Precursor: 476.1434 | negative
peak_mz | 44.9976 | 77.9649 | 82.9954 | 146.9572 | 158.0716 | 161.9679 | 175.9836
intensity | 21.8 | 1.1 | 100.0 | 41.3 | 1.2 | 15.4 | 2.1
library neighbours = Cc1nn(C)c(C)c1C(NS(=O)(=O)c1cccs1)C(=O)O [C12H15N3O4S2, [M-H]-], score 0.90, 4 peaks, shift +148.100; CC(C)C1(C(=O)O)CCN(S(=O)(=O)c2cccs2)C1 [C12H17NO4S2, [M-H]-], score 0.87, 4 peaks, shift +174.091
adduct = [M+HCOO]-
candidate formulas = C20H25N5O2S2 (+0.5 ppm), C15H26ClF3N5O2P (-3.0 ppm), C15H26FNO12 (+3.0 ppm), C15H27ClFN3O8 (-4.3 ppm); 91 CHNOPSFCl formulas within 5 ppm
formula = C20H25N5O2S2
class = Pyridines and derivatives
name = (Chimeric precursor selection)
smiles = O=S(=O)(c1cccs1)N1CCCC2(C1)Nc1cccnc1N=C2NC1CCCC1
instrument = Orbitrap ID-X
collision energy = 60% (normalized)
